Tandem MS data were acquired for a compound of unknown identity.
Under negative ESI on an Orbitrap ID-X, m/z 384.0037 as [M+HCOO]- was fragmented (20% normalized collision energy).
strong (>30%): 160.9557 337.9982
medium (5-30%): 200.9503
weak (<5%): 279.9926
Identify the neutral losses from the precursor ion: CH2O2 (formic acid from the adduct) to 337.9982
Based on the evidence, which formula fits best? C15H11Cl2NO4
Top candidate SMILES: O=C(COc1ccc(Cl)cc1Cl)Nc1ccc2c(c1)OCO2
